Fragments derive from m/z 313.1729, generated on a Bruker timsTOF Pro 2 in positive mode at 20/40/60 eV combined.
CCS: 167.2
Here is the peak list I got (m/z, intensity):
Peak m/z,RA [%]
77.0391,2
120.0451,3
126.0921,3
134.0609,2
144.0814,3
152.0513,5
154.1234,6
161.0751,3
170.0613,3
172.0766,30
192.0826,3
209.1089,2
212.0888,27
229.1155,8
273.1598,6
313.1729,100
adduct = [M+H]+
neutral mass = 312.1649
formula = C16H22F2N2O2
groups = amide, aniline nitrogen, benzene ring, pyrrolidine
smiles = CCC(C)C(=O)NC1CCN(c2ccccc2OC(F)F)C1
name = N-{1-[2-(difluoromethoxy)phenyl]pyrrolidin-3-yl}-2-methylbutanamide
